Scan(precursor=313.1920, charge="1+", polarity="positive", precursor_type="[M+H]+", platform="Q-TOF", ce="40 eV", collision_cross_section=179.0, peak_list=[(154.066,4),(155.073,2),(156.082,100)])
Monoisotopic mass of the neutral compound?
312.1838
Top-ranked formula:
C19H24N2O2
Annotated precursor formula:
C19H25N2O2+
Peak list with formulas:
156.082 C11H10N+; 154.066 C11H8N+
Name:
3-{1-[(8-methylquinolin-6-yl)methyl]piperidin-3-yl}propanoic acid
Elucidated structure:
Cc1cc(CN2CCCC(CCC(=O)O)C2)cc2cccnc12
